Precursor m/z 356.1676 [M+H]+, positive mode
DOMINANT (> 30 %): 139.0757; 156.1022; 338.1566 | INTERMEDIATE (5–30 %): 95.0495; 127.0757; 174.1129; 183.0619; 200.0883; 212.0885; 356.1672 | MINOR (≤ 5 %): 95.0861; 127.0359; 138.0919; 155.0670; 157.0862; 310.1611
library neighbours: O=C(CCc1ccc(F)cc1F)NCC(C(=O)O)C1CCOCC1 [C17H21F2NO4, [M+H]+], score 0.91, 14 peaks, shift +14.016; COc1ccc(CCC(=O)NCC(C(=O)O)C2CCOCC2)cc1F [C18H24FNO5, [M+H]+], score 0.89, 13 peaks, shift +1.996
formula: C18H23F2NO4
fragments: 338.1566 C18H22F2NO3+, 183.0619 C10H9F2O+, 156.1022 C8H14NO2+, 139.0757 C8H11O2+, 95.0495 C6H7O+
smiles: O1CCC(C(CNC(=O)CCCc2c(F)cccc2F)C(=O)O)CC1
instrument: Bruker timsTOF Pro 2
collision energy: 20 eV
ccs: 181.3
